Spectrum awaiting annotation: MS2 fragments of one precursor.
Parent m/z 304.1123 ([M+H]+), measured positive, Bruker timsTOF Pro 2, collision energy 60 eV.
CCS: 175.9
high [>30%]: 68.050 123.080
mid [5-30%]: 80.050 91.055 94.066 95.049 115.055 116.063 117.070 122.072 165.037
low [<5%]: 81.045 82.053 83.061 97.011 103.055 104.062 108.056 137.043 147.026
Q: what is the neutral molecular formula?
C15H17N3O2S
Molecular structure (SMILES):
O=S(=O)(Cc1nc(C2CC2)n[nH]1)c1ccc2c(c1)CCC2
Putative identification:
3-cyclopropyl-5-[(2,3-dihydro-1H-indene-5-sulfonyl)methyl]-1H-1,2,4-triazole
